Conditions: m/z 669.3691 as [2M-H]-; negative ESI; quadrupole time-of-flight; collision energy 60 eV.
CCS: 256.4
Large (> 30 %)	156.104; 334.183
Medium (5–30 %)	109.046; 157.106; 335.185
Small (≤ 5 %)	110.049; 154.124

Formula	C19H26FNO3
Precursor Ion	C38H51F2N2O6-
Fragments	156.104 C8H14NO2-, 109.046 C7H6F-
Smiles	CC(CC(=O)N1CCCC(CCC(=O)O)C1)Cc1cccc(F)c1
